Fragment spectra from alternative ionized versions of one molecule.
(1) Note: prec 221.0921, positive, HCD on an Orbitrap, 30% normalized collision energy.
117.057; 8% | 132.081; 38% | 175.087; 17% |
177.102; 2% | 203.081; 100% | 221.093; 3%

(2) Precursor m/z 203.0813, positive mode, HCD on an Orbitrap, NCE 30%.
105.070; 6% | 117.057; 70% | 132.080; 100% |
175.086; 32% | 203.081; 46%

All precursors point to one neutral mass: 220.0848 from 221.0921 as [M+H]+; 220.0846 from 203.0813 as [M+H-H2O]+.
1. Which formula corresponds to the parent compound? C11H12N2O3
2. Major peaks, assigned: from the [M+H]+ precursor, 203.081 C11H11N2O2+; 175.087 C10H11N2O+; 132.081 C9H10N+; 117.057 C8H7N+
3. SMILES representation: N1(c2cccc(C(=O)O)c2C)CCNC1=O
